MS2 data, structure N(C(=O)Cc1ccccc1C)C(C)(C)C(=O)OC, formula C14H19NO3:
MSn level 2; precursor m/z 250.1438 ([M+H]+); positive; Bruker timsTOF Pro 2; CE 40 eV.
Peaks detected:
strong (>30%): 105.070 [C8H9+]
medium (5-30%): 77.039 [C6H5+] 79.055 [C6H7+] 103.055 [C8H7+]
weak (<5%): 118.087 [C5H12NO2+]
CCS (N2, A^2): 153.3
